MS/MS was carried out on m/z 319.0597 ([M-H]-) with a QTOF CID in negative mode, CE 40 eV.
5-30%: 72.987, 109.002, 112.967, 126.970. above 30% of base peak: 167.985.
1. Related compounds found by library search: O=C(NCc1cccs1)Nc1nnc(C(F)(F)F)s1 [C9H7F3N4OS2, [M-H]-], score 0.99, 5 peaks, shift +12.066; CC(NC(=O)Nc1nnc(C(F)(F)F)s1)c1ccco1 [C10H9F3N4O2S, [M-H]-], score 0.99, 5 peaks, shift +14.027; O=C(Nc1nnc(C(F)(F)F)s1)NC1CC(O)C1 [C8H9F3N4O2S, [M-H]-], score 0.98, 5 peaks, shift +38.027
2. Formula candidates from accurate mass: C14H12F4O4 (-0.6 ppm), C10H11F3N6OS (+0.8 ppm), C9H18F2N2O4S2 (-2.0 ppm), C14H18ClFO3S (+6.4 ppm), C15H11ClF2N4 (+9.2 ppm); 89 CHNOPSFCl formulas within 10 ppm
3. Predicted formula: C10H11F3N6OS
4. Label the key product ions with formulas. 167.985 C3HF3N3S-
5. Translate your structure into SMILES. CCCn1cc(NC(=O)Nc2nnc(C(F)(F)F)s2)cn1
6. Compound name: 3-(1-propyl-1H-pyrazol-4-yl)-1-[5-(trifluoromethyl)-1,3,4-thiadiazol-2-yl]urea
